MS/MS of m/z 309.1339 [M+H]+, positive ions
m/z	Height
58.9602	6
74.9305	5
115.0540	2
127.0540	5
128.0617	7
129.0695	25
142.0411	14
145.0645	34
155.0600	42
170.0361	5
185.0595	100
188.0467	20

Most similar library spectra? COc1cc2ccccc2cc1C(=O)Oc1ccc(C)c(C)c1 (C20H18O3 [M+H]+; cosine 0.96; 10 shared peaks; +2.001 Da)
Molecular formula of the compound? C17H16N4O2
Formula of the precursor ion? C17H17N4O2+
Proposed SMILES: COc1cc2ccccc2cc1C(=O)N1CC(n2nccn2)C1
Instrument: Orbitrap ID-X
Energy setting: 60% (normalized)
